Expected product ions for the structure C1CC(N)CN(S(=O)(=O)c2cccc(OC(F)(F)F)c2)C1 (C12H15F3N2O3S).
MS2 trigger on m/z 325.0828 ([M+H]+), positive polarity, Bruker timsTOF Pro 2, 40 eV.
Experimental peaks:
95.0296 ; intensité 0.34 / 123.0359 ; intensité 0.03 / 161.0214 ; intensité 1.00 / 179.0320 ; intensité 0.08 / 189.0275 ; intensité 0.60 / 224.9834 ; intensité 0.44 / 254.0105 ; intensité 0.07 / 308.0576 ; intensité 0.13
Collision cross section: 171.3
